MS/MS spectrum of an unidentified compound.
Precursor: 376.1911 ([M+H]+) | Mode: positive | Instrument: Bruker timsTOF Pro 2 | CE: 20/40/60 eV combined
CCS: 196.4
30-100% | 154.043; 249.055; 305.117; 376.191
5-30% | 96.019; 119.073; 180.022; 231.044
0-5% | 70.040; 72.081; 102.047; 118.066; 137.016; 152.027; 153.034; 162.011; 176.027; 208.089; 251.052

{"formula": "C19H26ClN5O", "groups": "amide; tertiary amine; benzene ring; pyrrolidine; aryl chloride", "smiles": "c1(Cl)cccc(C(CNC(=O)c2ncn(C(C)(C)C)n2)N2CCCC2)c1"}
